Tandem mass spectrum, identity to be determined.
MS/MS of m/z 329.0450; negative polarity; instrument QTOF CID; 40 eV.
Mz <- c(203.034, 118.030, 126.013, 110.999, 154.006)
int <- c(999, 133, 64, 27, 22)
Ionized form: [M-H]-
Which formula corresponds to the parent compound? C15H11ClN4O3
Structure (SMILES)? O=[N+]([O-])c1cccc(-c2noc(CNc3ccc(Cl)cc3)n2)c1
